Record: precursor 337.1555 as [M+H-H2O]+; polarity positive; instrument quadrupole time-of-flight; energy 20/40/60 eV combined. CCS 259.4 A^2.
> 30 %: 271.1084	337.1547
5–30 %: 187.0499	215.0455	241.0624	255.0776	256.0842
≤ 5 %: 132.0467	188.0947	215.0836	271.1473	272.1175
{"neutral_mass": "354.1580", "precursor_ion": "C20H21N2O3+", "formula": "C20H22N2O4", "smiles": "CC(C)(C)c1nc2cc(NC(=O)C3C4C=CC(C4)C3C(=O)O)ccc2o1"}
